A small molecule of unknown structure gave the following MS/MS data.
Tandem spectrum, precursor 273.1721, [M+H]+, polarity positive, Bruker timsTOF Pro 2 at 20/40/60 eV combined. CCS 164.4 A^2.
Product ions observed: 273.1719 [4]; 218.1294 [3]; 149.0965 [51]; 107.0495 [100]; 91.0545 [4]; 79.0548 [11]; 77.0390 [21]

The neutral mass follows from [M+H]+ as 273.1721 - 1.0073 = 272.1648 Da.
11 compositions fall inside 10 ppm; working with C15H20N4O (+4.1 ppm; RDBE 8).
Fragment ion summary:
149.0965 C10H13O+, loss of C5H8N4
107.0495 C7H7O+, loss of C8H14N4
91.0545 C7H7+, loss of C8H14N4O; benzyl/tropylium
79.0548 C6H7+, loss of C9H14N4O
77.0390 C6H5+, loss of C9H16N4O; phenyl
Fragment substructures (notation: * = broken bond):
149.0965 *Cc1ccccc1OC(C)C
107.0495 *Cc1ccccc1O*
91.0545 *Cc1ccccc1*
79.0548 *c1ccccc1*
The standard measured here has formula C15H20N4O and structure CC(C)Oc1ccccc1CN1CC(n2ccnn2)C1.
